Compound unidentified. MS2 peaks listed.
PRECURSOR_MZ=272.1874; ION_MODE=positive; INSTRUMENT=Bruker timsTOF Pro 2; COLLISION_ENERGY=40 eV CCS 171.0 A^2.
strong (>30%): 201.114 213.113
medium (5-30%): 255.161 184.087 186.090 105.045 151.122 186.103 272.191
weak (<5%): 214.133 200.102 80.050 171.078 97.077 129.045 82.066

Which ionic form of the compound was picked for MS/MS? [M+H]+. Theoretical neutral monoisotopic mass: 271.1797. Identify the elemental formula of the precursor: C15H22N5+. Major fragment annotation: 255.161 C15H19N4+, 213.113 C12H13N4+, 201.114 C11H13N4+, 186.090 C10H10N4+, 184.087 C11H10N3+. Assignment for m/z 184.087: C11H10N3+. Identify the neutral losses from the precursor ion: H3N (ammonia) to 255.161. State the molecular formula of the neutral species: C15H21N5. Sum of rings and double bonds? 8. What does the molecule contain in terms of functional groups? primary amine, aniline nitrogen, pyridine, pyrimidine. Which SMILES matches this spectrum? CCc1cc(NCC(C)CN)nc(-c2ccncc2)n1.
